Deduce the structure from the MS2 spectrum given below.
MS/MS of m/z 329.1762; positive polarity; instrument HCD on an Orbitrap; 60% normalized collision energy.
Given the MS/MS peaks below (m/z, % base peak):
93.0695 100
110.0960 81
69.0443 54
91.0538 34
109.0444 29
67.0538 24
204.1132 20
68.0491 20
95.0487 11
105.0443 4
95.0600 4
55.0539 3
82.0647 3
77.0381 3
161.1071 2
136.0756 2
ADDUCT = [M+H]+
DIAGNOSTIC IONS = 109.0444 = fluorobenzyl; 91.0538 = benzyl/tropylium
FORMULA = C18H21FN4O
SMILES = O=C(NCc1ccc(F)cc1)N1C2CCC1CC(n1cccn1)C2
